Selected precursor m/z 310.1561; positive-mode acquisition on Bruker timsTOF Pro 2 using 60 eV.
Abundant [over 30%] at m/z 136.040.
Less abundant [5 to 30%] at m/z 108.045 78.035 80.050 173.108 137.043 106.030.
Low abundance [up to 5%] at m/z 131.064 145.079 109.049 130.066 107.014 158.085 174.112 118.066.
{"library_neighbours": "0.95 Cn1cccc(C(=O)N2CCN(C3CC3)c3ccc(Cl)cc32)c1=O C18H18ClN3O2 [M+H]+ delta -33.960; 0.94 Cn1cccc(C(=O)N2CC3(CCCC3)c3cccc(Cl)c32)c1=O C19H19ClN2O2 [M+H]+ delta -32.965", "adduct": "[M+H]+", "neutral_mass": "309.1477", "candidate_formulas": "C12H25Cl2N5 (+0.4 ppm), C10H21ClFN7O (+2.6 ppm), C18H19N3O2 (+3.5 ppm), C15H23N3O2S (-7.4 ppm), C23H19N (-9.5 ppm); 26 CHNOPSFCl formulas within 10 ppm", "formula": "C18H19N3O2", "fragments": "173.108 C11H13N2+; 136.040 C7H6NO2+; 108.045 C6H6NO+; 80.050 C5H6N+; 78.035 C5H4N+", "smiles": "Cn1cccc(C(=O)N2CCN(C3CC3)c3ccccc32)c1=O", "name": "3-(4-cyclopropyl-1,2,3,4-tetrahydroquinoxaline-1-carbonyl)-1-methyl-1,2-dihydropyridin-2-one"}
